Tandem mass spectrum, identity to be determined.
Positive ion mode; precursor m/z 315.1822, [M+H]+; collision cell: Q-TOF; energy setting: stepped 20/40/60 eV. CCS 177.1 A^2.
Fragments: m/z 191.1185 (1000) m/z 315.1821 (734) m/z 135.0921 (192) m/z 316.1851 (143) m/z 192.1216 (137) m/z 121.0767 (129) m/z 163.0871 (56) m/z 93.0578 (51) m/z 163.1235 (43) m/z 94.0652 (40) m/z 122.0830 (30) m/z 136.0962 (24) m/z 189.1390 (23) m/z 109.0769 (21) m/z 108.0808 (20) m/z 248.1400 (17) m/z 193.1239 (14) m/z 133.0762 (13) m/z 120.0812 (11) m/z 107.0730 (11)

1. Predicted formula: C17H22N4O2
2. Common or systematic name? 3-[(3-cyclopropyl-1,2,4-oxadiazol-5-yl)methyl]-1-(2-methylpyridin-4-yl)piperidin-3-ol
3. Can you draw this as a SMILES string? Cc1cc(N2CCCC(O)(Cc3nc(C4CC4)no3)C2)ccn1
